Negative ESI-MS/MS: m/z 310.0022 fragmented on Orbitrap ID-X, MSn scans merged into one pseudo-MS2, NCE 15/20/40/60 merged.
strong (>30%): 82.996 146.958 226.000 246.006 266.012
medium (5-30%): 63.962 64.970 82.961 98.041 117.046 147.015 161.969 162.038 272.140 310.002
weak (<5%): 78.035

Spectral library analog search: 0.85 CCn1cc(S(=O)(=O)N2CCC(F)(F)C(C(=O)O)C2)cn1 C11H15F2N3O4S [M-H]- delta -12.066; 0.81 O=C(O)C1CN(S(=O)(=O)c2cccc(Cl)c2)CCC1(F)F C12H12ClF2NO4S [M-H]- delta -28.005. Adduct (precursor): [M-H]-. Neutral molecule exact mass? 311.0098. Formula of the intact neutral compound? C10H11F2NO4S2. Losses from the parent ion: CO2 (carbon dioxide) to 266.012. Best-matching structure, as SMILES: O=C(O)C1CN(S(=O)(=O)c2ccsc2)CCC1(F)F.
